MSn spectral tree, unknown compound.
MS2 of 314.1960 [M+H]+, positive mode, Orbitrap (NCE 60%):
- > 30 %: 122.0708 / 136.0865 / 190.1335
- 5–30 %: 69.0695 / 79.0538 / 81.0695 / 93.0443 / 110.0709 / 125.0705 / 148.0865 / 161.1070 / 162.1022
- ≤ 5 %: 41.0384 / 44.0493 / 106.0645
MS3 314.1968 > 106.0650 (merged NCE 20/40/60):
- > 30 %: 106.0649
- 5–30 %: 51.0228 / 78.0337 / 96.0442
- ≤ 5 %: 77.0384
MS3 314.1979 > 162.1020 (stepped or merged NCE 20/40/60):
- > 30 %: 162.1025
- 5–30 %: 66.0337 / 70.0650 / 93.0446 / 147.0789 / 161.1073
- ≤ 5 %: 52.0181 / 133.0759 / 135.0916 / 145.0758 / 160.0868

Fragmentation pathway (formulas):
C17H24N5O+ -(C8H12N2O)-> C9H12N3+
So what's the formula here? C17H23N5O. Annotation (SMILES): Cc1cc(N2CCC(COc3ncnc(C)c3C)CC2)ncn1.
